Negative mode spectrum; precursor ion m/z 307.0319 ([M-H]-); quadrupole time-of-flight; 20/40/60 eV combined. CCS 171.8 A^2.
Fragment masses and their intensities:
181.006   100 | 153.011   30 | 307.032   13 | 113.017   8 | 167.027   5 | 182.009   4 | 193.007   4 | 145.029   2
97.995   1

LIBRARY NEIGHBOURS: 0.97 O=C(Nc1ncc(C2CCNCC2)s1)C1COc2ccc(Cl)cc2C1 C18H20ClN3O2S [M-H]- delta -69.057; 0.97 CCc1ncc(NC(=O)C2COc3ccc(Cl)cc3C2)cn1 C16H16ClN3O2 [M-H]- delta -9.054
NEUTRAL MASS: 308.0386
FORMULA: C14H13ClN2O2S
FRAGMENTS: 193.007 C10H6ClO2-, 181.006 C9H6ClO2-, 167.027 C9H8ClO-, 153.011 C8H6ClO-, 113.017 C4H5N2S-
NAME: 6-chloro-N-(5-methyl-1,3-thiazol-2-yl)-3,4-dihydro-2H-1-benzopyran-3-carboxamide
SMILES: Cc1cnc(NC(=O)C2COc3ccc(Cl)cc3C2)s1
